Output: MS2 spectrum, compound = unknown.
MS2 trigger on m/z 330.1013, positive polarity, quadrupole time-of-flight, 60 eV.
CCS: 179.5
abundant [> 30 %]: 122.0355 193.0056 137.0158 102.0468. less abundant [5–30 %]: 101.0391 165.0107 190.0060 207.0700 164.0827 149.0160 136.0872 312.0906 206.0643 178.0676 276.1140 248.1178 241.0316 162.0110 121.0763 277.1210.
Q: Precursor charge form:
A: [M+H]+
Q: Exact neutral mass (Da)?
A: 329.0931
Q: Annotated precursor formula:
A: C17H17ClN3O2+
Q: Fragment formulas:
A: 193.0056 C10H6ClO2+; 137.0158 C8H6Cl+; 122.0355 C5H4N3O+; 102.0468 C8H6+; 101.0391 C8H5+
Q: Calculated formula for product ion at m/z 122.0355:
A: C5H4N3O+
Q: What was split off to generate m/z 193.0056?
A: C7H11N3
Q: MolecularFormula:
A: C17H16ClN3O2
Q: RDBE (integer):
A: 11
Q: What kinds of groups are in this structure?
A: amide, benzene ring, furan, pyrazole, aryl chloride
Q: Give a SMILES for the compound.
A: Cc1c(C(=O)Nc2cc3n(n2)CCCC3)oc2c(Cl)cccc12
